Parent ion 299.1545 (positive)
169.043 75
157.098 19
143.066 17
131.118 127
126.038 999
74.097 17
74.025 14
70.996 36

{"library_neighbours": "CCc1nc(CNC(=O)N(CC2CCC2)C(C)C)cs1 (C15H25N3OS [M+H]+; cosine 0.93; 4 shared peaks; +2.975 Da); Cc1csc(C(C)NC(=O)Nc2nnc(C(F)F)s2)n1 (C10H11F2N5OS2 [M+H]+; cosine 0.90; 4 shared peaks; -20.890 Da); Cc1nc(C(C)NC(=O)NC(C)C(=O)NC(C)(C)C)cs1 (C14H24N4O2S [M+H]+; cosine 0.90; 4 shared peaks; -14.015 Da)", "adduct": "[M+H]+", "formula": "C13H22N4O2S", "smiles": "CCc1nc(CNC(=O)NCC(=O)NCC(C)C)cs1", "instrument": "Bruker timsTOF Pro 2", "collision_energy": "40 eV"}
